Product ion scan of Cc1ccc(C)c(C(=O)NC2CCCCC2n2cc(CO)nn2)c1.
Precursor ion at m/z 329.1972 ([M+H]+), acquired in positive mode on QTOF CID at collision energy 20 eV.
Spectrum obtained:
pk 133.065 23 (C9H9O+); pk 134.097 3 (C9H12N+); pk 150.092 10 (C9H12NO+); pk 230.155 100 (C15H20NO+); pk 255.186 4
pk 283.180 2; pk 329.197 3 (C18H25N4O2+)
